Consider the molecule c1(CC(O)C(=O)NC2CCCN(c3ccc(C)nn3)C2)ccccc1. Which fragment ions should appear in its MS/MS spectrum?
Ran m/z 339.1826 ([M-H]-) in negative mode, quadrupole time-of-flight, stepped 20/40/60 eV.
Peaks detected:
DOMINANT (>30%): 247.120	321.172	339.184. INTERMEDIATE (5-30%): 108.046	108.057. MINOR (<5%): 119.051	146.061	191.130	219.126.
